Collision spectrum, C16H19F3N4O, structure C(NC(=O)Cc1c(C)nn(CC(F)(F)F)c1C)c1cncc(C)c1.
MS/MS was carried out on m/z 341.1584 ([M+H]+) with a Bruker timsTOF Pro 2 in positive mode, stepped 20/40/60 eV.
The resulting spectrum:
341.1588 (100, C16H20F3N4O+), 106.0655 (36, C7H8N+), 191.0799 (33, C8H10F3N2+), 77.0388 (10, C6H5+), 123.0921 (10, C7H11N2+), 124.0374 (10), 79.0544 (8), 121.0765 (5, C7H9N2+), 145.0768 (2), 94.0654 (2, C6H8N+), 321.1516 (2, C16H19F2N4O+)
Ion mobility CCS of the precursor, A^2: 169.3
